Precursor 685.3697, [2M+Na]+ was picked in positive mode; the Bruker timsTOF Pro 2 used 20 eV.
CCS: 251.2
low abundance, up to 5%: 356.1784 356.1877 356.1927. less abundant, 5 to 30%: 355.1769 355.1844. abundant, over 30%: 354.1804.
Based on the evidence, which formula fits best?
C18H25N3O3
Note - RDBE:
8
